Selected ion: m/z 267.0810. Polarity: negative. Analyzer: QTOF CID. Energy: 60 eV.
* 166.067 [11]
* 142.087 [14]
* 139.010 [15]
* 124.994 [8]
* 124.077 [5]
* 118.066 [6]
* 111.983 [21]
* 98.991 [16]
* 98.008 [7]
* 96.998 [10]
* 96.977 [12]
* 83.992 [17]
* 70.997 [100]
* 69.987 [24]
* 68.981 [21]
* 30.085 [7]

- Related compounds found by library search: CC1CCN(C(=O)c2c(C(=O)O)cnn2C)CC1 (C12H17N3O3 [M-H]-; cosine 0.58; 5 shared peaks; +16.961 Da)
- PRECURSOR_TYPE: [M-H]-
- Proposed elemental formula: C12H16N2O3S
- Annotated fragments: 142.087 C7H12NO2-, 139.010 C6H5NOS-, 124.994 C5H3NOS-, 124.077 C7H10NO-, 118.066 C8H8N-, 98.008 C4H4NS-, 83.992 C3H2NS-, 68.981 C3HS-
- What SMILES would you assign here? O=C(O)CC1CCN(C(=O)Cc2cscn2)CC1
